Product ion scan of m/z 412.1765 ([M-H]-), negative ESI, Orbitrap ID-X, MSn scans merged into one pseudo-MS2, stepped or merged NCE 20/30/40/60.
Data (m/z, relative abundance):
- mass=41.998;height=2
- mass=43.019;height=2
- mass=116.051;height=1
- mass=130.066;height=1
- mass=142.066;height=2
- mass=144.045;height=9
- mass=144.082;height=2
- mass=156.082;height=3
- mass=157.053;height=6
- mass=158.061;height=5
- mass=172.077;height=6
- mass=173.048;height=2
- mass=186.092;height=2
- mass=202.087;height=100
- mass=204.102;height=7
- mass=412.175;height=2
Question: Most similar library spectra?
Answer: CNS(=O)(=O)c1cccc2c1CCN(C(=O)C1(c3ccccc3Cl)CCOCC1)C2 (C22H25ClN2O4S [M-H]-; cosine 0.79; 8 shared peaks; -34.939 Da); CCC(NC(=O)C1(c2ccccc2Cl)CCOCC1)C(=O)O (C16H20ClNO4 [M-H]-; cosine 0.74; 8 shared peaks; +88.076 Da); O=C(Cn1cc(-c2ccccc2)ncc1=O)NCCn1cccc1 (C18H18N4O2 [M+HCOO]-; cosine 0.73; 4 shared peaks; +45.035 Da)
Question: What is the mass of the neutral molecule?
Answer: 413.1838
Question: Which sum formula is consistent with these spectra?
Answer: C23H27NO6
Question: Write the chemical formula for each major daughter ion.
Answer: 204.102 C12H14NO2-, 202.087 C12H12NO2-, 172.077 C11H10NO-, 158.061 C10H8NO-, 157.053 C10H7NO-, 144.045 C9H6NO-
Question: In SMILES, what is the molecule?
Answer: O1COc2cc(C(O)CCNC(=O)C3(c4ccccc4OC)CCOCC3)ccc21
